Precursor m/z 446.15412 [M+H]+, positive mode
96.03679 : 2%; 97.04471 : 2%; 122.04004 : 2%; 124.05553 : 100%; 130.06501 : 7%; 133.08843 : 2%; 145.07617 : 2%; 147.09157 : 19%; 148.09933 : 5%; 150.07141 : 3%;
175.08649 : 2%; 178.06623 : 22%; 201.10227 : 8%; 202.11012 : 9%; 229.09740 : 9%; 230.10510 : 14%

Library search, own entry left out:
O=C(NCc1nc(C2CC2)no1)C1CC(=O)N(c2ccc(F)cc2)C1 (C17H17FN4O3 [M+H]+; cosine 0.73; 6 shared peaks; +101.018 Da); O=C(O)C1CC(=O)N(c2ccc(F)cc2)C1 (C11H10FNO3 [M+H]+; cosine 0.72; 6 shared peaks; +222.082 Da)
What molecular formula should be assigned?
C22H24FN3O4S
What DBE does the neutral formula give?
12
What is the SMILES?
CCS(=O)(=O)N1CCCc2cc(NC(=O)C3CC(=O)N(c4ccc(F)cc4)C3)ccc21
Instrument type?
Orbitrap ID-X
CE:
NCE 60%
